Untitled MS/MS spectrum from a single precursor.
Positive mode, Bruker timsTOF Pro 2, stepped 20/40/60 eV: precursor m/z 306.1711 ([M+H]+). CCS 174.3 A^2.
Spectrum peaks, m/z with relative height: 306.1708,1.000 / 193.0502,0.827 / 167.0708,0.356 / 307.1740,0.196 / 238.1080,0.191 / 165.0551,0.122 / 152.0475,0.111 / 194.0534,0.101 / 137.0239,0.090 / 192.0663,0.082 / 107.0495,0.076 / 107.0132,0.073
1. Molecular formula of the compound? C17H23NO4
2. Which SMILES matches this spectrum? CCN(C(=O)c1cc(OC)c2c(c1)OCCO2)C1CCCC1
3. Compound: N-cyclopentyl-N-ethyl-8-methoxy-2,3-dihydro-1,4-benzodioxine-6-carboxamide
